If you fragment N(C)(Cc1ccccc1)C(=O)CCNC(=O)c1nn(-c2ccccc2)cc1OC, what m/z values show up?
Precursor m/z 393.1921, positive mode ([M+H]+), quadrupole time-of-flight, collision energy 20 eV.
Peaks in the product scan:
- 122.097 : 2.1
- 176.108 : 5.6
- 201.066 : 11.9
- 218.093 : 5.4
- 230.093 : 12.3
- 272.104 : 100.0
- 393.193 : 14.6
